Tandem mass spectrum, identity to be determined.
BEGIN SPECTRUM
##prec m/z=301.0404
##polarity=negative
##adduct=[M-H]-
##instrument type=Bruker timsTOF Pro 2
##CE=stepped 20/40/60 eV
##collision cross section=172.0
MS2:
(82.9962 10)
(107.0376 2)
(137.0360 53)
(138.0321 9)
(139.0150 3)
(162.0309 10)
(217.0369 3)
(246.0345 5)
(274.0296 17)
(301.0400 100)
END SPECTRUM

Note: [M-H]- assumed; M = 301.0404 + 1.0073 = 302.0477 Da.
65 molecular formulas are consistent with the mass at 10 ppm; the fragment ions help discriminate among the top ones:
C13H10N4O3S +1.0 ppm, 100%
C10H11FN4O4S -2.7 ppm, 81%
C9H14F3N2O2PS +3.7 ppm, 100%
Equal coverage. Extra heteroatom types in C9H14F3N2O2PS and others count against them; C13H10N4O3S stands (+1.0 ppm, RDBE 11).
Fragments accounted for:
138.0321 C5H4N3O2-, loss of C8H5NOS
137.0360 C6H5N2O2-, loss of C7H4N2OS
82.9962 C4H3S-, loss of C9H6N4O3
Portions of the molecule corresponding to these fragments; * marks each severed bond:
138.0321 *Nc1ccc([N+](=O)[O-])cn1
82.9962 *c1cccs1
The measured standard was 5-nitro-N-{[2-(thiophen-2-yl)-1,3-oxazol-4-yl]methyl}pyridin-2-amine (C13H10N4O3S), SMILES O=[N+]([O-])c1ccc(NCc2coc(-c3cccs3)n2)nc1.
